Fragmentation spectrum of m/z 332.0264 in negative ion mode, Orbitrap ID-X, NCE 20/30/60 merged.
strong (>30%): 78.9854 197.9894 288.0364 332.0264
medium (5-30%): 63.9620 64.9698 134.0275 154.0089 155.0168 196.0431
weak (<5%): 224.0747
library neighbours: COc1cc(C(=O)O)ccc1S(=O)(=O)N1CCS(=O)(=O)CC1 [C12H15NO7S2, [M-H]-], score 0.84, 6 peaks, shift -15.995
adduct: [M-H]-
formula: C12H15NO6S2
groups: carboxylic acid; sulfone; sulfonamide; benzene ring
smiles: Cc1cc(C(=O)O)ccc1S(=O)(=O)N1CCS(=O)(=O)CC1
